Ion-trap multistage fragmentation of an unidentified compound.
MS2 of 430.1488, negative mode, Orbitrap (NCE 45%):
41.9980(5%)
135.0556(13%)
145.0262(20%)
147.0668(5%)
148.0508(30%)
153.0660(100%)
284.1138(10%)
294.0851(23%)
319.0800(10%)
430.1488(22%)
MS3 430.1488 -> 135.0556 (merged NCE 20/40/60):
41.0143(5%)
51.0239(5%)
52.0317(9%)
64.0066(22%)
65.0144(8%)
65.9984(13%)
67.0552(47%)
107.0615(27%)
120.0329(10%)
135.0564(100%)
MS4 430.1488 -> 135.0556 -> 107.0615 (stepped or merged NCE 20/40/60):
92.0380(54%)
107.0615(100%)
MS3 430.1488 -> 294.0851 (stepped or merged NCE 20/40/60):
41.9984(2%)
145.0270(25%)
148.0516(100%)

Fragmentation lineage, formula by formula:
C21H19F3N5O2- -(C14H12F3N3O)-> C7H7N2O- -(CO)-> C6H7N2-
Q: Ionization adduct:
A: [M-H]-
Q: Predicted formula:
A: C21H20F3N5O2
Q: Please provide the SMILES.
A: CC(C)c1cc(=O)nc(-n2nc(C3CC3)cc2NC(=O)c2ccccc2C(F)(F)F)[nH]1
